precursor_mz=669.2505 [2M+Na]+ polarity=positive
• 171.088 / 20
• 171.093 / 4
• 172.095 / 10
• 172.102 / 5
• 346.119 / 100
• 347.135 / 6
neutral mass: 323.1304
formula: C15H21N3O3S
fragments: 346.119 C15H21N3NaO3S+
name: 1-(5-cyclobutylpyridin-2-yl)-3-(3-methyl-1,1-dioxo-1lambda6-thiolan-3-yl)urea
smiles: CC1(NC(=O)Nc2ccc(C3CCC3)cn2)CCS(=O)(=O)C1
instrument: Bruker timsTOF Pro 2
collision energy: 20/40/60 eV combined
ccs: 275.6
